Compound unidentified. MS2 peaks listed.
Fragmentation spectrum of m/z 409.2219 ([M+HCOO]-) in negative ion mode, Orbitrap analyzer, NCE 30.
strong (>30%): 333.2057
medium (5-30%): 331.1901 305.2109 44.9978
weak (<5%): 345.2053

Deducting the [M+HCOO]- adduct from the precursor gives 409.2219 - 44.9982 = 364.2237 Da.
Within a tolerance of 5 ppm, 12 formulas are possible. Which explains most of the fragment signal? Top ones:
C15H33N4O4P -0.7 ppm, 100%
C16H33ClN4O3 -1.2 ppm, 100%
C21H32O5 -3.5 ppm, 100%
Result: C21H32O5 (-3.5 ppm, RDBE 6). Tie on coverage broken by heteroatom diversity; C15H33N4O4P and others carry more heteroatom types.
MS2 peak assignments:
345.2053 C21H29O4-, loss of CH4O3
333.2057 C20H29O4-, loss of C2H4O3
331.1901 C20H27O4-, loss of C2H6O3
305.2109 C19H29O3-, loss of C3H4O4
Proposed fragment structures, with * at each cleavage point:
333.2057 *C(=O)C1(O)CCC2C3CCC4CC(O)CCC4(C)C3C(=O)CC21C
331.1901 *C(=O)C1(O)CCC2C3CCC4CC(O)CCC4(C)C3C(=O)CC21C
305.2109 *C1(O)CCC2C3CCC4CC(O)CCC4(C)C3C(=O)CC21C
Top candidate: Tetrahydrocortisone, C21H32O5, SMILES C(=O)(CO)C1(O)CCC2C3CCC4CC(O)CCC4(C)C3C(=O)CC21C
Heads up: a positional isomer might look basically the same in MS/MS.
